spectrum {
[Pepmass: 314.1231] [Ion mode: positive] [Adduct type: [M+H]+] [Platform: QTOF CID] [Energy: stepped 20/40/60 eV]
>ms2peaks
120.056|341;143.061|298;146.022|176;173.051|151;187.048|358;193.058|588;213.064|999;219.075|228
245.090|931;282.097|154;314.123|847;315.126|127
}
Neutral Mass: 313.1150
Formula: C13H14F3N5O
Smiles: COC1CC(c2ncn[nH]2)N(c2cccc(C(F)(F)F)n2)C1
